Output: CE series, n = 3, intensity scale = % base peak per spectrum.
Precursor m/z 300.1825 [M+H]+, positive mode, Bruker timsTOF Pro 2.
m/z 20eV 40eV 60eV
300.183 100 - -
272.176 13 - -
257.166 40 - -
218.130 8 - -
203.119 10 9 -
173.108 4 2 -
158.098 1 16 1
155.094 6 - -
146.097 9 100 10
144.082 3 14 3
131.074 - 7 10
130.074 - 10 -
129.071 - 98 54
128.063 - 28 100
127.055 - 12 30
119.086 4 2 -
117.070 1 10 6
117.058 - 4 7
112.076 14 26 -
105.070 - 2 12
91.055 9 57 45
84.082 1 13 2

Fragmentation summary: 112.076 C6H10NO+; 105.070 C8H9+; 91.055 C7H7+; 84.082 C5H10N+. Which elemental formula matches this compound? C16H21N5O. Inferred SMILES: O=C(Cn1nnnc1CCCc1ccccc1)NCC1CC1. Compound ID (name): N-(cyclopropylmethyl)-2-[5-(3-phenylpropyl)-1H-1,2,3,4-tetrazol-1-yl]acetamide.
